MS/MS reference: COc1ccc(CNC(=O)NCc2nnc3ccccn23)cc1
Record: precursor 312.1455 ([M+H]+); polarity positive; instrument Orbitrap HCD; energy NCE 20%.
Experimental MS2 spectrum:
[121.065, 920](C8H9O+) [132.056, 391](C7H6N3+) [149.082, 382](C7H9N4+) [175.061, 429](C8H7N4O+) [312.146, 999](C16H18N5O2+)
